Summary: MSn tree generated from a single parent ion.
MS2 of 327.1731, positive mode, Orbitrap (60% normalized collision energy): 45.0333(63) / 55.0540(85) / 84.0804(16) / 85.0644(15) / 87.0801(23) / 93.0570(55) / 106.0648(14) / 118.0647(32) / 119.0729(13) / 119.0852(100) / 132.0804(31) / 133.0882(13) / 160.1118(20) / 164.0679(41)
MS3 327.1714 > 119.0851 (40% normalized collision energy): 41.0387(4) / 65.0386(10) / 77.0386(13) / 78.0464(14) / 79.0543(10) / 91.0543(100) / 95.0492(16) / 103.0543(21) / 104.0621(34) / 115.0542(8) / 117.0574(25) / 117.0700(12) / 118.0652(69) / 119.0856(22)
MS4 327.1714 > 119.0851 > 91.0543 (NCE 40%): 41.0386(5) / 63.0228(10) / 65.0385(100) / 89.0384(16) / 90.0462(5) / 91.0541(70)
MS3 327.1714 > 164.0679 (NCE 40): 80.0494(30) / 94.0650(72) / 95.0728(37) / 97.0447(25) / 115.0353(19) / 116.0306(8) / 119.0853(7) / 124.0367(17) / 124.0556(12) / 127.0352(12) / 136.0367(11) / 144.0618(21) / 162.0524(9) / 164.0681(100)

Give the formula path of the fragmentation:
C16H27N2O3S+ -(C7H16N2O3S)-> C9H11+ -(C2H4)-> C7H7+
Question: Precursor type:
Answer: [M+H]+
Question: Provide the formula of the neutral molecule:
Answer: C16H26N2O3S
Question: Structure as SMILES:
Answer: COCC(C)CS(=O)(=O)N1CCCC1CCc1ccccn1
